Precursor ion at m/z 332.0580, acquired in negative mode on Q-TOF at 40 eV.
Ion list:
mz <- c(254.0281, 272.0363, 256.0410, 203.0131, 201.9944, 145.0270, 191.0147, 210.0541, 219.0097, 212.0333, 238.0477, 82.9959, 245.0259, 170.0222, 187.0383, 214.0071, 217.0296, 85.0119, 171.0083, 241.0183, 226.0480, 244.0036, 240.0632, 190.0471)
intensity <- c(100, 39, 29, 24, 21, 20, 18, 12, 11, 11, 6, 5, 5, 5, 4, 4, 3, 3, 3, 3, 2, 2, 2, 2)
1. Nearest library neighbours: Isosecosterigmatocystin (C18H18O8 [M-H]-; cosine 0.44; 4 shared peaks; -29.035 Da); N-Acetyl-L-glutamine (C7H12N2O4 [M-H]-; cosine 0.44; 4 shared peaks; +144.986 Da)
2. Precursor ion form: [M-H]-
3. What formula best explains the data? C14H14F3NO3S
4. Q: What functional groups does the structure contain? ester, amide, methoxy, thioether, benzene ring, trifluoromethyl
5. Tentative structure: COC(=O)C1(NC(=O)c2ccc(C(F)(F)F)cc2)CCSC1
